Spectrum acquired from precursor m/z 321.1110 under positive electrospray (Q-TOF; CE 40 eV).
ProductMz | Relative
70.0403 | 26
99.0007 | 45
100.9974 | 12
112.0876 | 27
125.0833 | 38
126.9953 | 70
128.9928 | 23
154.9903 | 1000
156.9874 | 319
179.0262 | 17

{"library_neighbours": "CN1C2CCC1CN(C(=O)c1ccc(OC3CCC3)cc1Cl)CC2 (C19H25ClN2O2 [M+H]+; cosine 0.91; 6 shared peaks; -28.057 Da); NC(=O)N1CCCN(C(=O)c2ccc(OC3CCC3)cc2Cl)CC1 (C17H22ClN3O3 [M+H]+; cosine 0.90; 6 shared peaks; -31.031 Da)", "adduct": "[M+H]+", "formula": "C15H17ClN4O2", "precursor_ion": "C15H18ClN4O2+", "smiles": "CC(C)Oc1ccc(Cl)cc1C(=O)N1CC(n2ccnn2)C1"}
